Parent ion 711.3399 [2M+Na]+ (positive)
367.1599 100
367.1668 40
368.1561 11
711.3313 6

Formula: C19H24N2O4
Instrument: Bruker timsTOF Pro 2
Collision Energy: 20 eV
Ccs: 245.0
